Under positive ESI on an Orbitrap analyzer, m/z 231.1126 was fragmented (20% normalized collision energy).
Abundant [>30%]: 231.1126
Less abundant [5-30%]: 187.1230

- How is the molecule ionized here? [M+H]+
- neutral_monoisotopic_mass: 230.1055
- Which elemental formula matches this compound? C13H14N2O2
- Can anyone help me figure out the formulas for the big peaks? 187.1230 C12H15N2+
- What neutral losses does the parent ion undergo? CO2 (carbon dioxide) to 187.1230
- Substructures: carboxylic acid, benzene ring, pyrazole
- Annotation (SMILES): c1ccc(C)c(-n2ncc(C(=O)O)c2CC)c1
